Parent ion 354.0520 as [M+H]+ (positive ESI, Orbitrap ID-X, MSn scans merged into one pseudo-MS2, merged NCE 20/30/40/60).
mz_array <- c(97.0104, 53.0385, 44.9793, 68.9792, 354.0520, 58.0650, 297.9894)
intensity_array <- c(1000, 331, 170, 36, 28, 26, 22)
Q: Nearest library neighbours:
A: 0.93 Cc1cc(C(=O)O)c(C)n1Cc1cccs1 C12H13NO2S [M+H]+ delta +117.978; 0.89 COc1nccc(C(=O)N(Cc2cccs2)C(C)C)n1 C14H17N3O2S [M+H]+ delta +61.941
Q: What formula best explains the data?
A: C16H20BrNOS
Q: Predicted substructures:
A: secondary amine, benzene ring, thiophene, aryl bromide
Q: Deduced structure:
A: CC(C)(C)NCc1cc(Br)ccc1OCc1cccs1
